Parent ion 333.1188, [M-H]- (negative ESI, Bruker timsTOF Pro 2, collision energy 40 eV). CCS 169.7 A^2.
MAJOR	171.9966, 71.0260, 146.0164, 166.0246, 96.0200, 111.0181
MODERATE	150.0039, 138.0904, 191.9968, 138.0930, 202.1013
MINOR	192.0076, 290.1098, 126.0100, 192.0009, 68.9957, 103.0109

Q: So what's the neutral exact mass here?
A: 334.1253
Q: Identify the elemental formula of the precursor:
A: C13H16F3N4O3-
Q: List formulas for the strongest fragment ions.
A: 171.9966 C5F2N3O2-, 96.0200 C3H2N3O-, 71.0260 C2H3N2O-
Q: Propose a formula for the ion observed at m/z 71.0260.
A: C2H3N2O-
Q: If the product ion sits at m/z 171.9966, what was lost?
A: C8H16FNO
Q: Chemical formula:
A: C13H17F3N4O3
Q: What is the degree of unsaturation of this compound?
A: 6
Q: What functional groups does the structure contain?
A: urea; trifluoromethyl
Q: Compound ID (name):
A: 3-{2-oxaspiro[3.5]nonan-7-yl}-1-{[3-(trifluoromethyl)-1,2,4-oxadiazol-5-yl]methyl}urea
Q: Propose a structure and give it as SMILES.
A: O=C(NCc1nc(C(F)(F)F)no1)NC1CCC2(CC1)COC2
